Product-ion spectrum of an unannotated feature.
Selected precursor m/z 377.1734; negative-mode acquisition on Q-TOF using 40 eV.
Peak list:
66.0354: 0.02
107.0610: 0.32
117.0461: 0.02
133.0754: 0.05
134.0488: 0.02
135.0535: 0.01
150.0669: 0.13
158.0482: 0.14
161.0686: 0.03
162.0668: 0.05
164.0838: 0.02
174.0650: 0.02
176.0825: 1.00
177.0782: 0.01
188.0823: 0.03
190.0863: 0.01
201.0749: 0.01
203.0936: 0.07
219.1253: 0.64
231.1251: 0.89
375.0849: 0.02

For [M-H]- the neutral molecule weighs 377.1734 + 1.0073 = 378.1807.
82 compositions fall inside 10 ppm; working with C20H22N6O2 (+0.7 ppm; RDBE 13).
Consistent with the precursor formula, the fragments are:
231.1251 C12H15N4O-, loss of C8H6N2O
219.1253 C11H15N4O-, loss of C9H6N2O
176.0825 C9H10N3O-, loss of C11H11N3O
150.0669 C7H8N3O-, loss of C13H13N3O
107.0610 C6H7N2-, loss of C14H14N4O2
Output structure O=C(c1cc(C2CC2)[nH]n1)N1CCN(Cc2nc(-c3ccccc3)no2)CC1, formula C20H22N6O2.
